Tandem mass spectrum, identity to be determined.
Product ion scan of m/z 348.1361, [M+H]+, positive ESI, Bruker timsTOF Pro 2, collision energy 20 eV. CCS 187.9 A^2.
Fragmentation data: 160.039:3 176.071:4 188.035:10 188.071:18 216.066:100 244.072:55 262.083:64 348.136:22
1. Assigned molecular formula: C17H18FN3O4
2. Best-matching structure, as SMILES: c1cc(-n2nnc(C(=O)OCC3CC(F)C3)c2C)cc2c1OCCO2
3. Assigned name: (3-fluorocyclobutyl)methyl 1-(2,3-dihydro-1,4-benzodioxin-6-yl)-5-methyl-1H-1,2,3-triazole-4-carboxylate
